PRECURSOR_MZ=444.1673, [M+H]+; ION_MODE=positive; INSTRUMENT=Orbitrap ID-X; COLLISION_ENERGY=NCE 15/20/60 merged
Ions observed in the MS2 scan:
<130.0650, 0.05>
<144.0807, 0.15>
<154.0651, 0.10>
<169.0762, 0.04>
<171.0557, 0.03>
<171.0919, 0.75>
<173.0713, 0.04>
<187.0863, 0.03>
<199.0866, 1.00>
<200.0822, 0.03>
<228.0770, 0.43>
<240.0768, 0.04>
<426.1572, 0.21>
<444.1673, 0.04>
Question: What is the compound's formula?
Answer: C24H21N5O4
Question: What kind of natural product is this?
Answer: Alkaloids / Anthranilic acid alkaloids / Quinazoline alkaloids
Question: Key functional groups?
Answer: lactam; alcohol; tertiary amine; benzene ring; pyrimidine
Question: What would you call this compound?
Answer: BRD-K35234321-001-01-9
Question: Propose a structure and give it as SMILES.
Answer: CC1C(=O)N2c3ccccc3C3(O)CC4C(=O)NC(C)(c5nc6ccccc6c(=O)n54)N1C23
Question: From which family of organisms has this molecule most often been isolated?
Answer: Trichocomaceae
